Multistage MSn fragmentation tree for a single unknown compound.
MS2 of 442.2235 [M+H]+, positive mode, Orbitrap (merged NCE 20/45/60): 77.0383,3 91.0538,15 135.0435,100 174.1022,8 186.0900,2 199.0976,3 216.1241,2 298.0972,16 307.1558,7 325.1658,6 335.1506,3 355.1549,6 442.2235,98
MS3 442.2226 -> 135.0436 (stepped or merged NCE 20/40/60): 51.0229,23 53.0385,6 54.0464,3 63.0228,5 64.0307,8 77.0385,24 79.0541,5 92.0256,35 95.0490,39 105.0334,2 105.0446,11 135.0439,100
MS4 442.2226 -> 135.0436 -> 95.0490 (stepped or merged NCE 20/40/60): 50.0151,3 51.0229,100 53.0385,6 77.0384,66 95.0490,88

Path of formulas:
C26H28N5O2+ -(C18H21N5)-> C8H7O2+ -(C2O)-> C6H7O+
1. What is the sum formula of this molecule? C26H27N5O2
2. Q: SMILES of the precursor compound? COc1ccccc1C(=O)N1CCCC2(C1)Nc1cccnc1N=C2NCc1ccccc1
